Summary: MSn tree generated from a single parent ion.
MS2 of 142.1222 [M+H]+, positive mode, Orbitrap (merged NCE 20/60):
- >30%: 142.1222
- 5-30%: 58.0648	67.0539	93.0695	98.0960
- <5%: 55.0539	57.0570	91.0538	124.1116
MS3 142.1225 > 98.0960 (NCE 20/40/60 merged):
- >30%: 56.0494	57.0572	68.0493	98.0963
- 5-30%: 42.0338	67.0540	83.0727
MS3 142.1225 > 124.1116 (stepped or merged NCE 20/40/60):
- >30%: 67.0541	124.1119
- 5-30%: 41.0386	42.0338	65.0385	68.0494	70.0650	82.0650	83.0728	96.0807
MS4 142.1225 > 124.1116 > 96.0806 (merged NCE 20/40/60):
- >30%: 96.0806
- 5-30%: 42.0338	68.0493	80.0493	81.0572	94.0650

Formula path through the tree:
C8H16NO+ -(C2H4O)-> C6H12N+
C8H16NO+ -(H2O)-> C8H14N+ -(C2H4)-> C6H10N+
1. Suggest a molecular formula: C8H15NO
2. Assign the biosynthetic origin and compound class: Alkaloids > Ornithine alkaloids
3. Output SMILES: CN1C2CCC1CC(O)C2
4. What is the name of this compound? Tropine
